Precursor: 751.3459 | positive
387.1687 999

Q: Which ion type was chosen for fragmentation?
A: [2M+Na]+
Q: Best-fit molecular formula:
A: C22H24N2O3
Q: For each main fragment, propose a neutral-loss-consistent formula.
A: 387.1687 C22H24N2NaO3+
Q: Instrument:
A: Bruker timsTOF Pro 2
Q: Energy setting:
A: 40 eV
Q: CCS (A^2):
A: 263.7
